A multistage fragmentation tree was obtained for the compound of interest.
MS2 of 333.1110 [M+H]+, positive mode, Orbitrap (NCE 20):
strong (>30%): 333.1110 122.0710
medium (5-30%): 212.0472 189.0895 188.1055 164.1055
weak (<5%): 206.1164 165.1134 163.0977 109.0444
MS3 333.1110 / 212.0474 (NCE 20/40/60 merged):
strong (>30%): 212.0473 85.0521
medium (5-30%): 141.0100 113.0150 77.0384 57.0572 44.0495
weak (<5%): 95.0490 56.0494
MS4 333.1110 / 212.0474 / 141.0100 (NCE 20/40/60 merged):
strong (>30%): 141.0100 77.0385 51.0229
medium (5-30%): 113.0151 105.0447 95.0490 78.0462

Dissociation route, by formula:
C16H18ClN4O2+, minus C6H7N3 gives C10H11ClNO2+, minus C3H5NO gives C7H6ClO+
Question: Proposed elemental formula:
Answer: C16H17ClN4O2
Question: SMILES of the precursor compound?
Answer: Cc1cc2n(CCNC(=O)COc3ccc(Cl)cc3)ccn2n1
